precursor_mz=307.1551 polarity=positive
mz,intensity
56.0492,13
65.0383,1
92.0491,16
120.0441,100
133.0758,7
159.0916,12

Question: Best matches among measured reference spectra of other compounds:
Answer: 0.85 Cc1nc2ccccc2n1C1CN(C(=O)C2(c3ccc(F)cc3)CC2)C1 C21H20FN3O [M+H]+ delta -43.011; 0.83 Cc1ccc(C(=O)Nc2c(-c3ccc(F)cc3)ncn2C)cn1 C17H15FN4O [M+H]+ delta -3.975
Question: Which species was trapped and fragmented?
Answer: [M+H]+
Question: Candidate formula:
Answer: C18H18N4O
Question: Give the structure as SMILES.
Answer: Cc1nc2ccccc2n1C1CN(C(=O)Cc2cccnc2)C1
Question: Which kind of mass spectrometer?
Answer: Orbitrap ID-X
Question: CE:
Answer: NCE 60%
